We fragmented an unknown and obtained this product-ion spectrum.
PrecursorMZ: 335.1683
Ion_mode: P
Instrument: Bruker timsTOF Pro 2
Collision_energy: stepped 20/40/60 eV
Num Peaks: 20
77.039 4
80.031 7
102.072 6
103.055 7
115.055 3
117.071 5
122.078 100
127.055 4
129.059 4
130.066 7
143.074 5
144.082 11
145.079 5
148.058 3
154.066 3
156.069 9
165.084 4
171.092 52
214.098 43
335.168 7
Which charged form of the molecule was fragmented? [M+H]+. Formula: C17H20F2N4O. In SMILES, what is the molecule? CC(NC(=O)N1CCCC1C(F)F)c1cccc(-n2cccn2)c1.
